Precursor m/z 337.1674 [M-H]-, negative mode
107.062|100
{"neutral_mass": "338.1743", "formula": "C19H22N4O2", "smiles": "Cc1cnccc1NC(=O)NCc1ccc(CN2CCCC2=O)cc1", "instrument": "Bruker timsTOF Pro 2", "collision_energy": "40 eV", "ccs": "200.5"}
